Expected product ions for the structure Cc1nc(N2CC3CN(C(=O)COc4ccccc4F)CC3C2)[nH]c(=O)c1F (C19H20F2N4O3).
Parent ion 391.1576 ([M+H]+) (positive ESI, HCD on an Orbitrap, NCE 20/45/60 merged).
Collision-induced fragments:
44.0494	7	C2H6N+
94.0648	4	C6H8N+
125.0394	4	C7H6FO+
149.0230	7
156.0564	5	C6H7FN3O+
170.0722	29	C7H9FN3O+
194.0722	10	C9H9FN3O+
206.0723	4	C10H9FN3O+
208.0880	20	C10H11FN3O+
237.1145	15	C11H14FN4O+
239.1302	5	C11H16FN4O+
391.1570	100	C19H21F2N4O3+
